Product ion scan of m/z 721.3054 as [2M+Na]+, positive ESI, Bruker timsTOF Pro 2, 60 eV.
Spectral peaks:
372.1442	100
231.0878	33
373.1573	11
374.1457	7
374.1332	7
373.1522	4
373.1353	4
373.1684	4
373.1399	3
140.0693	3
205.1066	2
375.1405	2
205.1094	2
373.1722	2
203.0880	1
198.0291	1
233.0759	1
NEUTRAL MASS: 349.1572
FORMULA: C16H23N5O2S
FRAGMENTS: 231.0878 C11H11N4O2+
SMILES: O=C(NCC(C)c1cccs1)NC1CCCn2nc(COC)nc21
